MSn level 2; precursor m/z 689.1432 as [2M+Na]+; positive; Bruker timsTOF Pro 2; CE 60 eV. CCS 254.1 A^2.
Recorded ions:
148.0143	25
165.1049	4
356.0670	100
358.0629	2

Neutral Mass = 333.0768
Formula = C17H16ClNO4
Precursor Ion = C34H32Cl2N2NaO8+
Groups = amide, benzene ring, aryl chloride
Smiles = c1(=O)ccoc(C)c1OCC(=O)N1CC(c2cccc(Cl)c2)C1
